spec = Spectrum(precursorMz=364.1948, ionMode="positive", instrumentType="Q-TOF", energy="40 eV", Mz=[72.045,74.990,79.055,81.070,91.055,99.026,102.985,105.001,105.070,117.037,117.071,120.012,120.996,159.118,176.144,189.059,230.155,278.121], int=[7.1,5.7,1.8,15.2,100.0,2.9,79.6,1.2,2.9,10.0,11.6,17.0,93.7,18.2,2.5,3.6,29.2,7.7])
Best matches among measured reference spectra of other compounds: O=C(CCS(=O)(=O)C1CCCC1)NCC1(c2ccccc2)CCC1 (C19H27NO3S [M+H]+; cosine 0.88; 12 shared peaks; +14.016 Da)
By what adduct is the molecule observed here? [M+H]+
Formula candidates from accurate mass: C20H29NO3S (+2.0 ppm), C18H26FN5S (-4.9 ppm), C15H29F4NO2S (+5.5 ppm), C11H26N9O3P (-5.8 ppm), C12H26ClN9O2 (-6.3 ppm); 41 CHNOPSFCl formulas within 10 ppm
What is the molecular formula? C20H29NO3S
MS2 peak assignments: 120.996 C3H5O3S+, 102.985 C3H3O2S+, 91.055 C7H7+
Which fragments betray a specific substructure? 91.055 = benzyl/tropylium
Inferred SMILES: N(C(=O)CCS(=O)(=O)C1CCCC1)C1CCC(c2ccccc2)CC1
